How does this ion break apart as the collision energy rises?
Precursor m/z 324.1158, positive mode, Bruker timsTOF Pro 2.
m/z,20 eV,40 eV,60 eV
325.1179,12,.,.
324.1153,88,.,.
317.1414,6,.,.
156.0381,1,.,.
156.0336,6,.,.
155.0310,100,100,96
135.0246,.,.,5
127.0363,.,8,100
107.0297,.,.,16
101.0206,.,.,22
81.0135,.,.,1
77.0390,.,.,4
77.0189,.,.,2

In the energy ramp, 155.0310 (C8H5F2O+) starts as the base peak and 127.0363 (C7H5F2+) ends as it.
Which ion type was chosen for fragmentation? [M+H]+
Major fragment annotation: 155.0310 C8H5F2O+; 127.0363 C7H5F2+; 107.0297 C7H4F+
What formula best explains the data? C15H15F2N3O3
Connectivity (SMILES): Fc1c(C)ccc(F)c1C(=O)N1CCC(c2n[nH]c(=O)o2)CC1
Name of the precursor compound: 5-[1-(2,6-difluoro-3-methylbenzoyl)piperidin-4-yl]-2,3-dihydro-1,3,4-oxadiazol-2-one
